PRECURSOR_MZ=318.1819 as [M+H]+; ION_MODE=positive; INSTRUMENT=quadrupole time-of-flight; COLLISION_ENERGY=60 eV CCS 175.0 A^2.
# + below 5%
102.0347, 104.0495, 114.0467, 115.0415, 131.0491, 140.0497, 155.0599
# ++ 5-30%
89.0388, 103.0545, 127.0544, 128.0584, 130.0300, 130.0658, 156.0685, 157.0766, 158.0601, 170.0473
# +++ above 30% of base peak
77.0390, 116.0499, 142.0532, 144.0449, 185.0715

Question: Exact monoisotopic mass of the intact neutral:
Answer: 317.1739
Question: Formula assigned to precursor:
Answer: C17H24N3O3+
Question: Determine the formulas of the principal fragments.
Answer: 185.0715 C11H9N2O+; 170.0473 C10H6N2O+; 156.0685 C10H8N2+; 142.0532 C9H6N2+; 77.0390 C6H5+
Question: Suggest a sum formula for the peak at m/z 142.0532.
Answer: C9H6N2+
Question: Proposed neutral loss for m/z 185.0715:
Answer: C6H15NO2
Question: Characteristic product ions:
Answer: 77.0390 = phenyl
Question: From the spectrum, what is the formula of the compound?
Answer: C17H23N3O3
Question: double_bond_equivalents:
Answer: 8
Question: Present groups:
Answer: amide, alcohol, benzene ring, pyrazole
Question: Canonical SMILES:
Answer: CN(CC(C)(CO)CO)C(=O)c1cn(C)nc1-c1ccccc1
